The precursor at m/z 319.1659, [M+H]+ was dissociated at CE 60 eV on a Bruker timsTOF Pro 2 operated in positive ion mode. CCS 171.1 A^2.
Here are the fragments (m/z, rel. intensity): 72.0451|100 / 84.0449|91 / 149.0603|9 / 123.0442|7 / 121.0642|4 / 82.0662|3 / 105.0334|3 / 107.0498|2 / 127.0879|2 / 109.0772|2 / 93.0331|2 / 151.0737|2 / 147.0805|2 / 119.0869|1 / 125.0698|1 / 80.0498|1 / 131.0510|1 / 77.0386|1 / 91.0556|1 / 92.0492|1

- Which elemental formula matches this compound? C17H22N2O4
- 2D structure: CC1(C)Cc2cccc(OCCNC(=O)C3CCC(=O)N3)c2O1
